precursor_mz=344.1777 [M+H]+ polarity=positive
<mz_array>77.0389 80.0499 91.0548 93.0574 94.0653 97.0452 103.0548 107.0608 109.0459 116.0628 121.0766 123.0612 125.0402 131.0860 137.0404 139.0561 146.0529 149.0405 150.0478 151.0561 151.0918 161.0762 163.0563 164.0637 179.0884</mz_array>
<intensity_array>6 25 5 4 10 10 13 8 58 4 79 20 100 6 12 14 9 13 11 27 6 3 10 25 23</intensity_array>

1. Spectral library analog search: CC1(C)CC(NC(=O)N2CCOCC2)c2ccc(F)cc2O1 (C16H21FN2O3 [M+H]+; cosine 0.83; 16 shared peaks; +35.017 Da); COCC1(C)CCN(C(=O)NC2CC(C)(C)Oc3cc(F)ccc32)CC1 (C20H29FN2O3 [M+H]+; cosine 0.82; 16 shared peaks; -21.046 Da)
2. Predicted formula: C19H22FN3O2
3. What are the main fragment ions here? 151.0561 C9H8FO+, 125.0402 C7H6FO+, 109.0459 C7H6F+
4. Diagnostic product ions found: 109.0459 = fluorobenzyl
5. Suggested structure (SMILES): CN(Cc1ccncc1)C(=O)NC1CC(C)(C)Oc2cc(F)ccc21
6. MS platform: Bruker timsTOF Pro 2
7. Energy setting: 60 eV
8. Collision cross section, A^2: 188.7
